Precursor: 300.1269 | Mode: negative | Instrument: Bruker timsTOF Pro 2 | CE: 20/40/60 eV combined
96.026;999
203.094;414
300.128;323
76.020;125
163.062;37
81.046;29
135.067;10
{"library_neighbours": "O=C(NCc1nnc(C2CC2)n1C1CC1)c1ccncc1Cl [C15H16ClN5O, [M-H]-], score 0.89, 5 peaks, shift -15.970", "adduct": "[M-H]-", "neutral_mass": "301.1339", "formula": "C15H16FN5O", "fragments": "203.094 C10H11N4O-, 163.062 C7H7N4O-, 96.026 C5H3FN-, 76.020 C5H2N-", "smiles": "O=C(NCc1nnc(C2CC2)n1C1CC1)c1ccncc1F"}
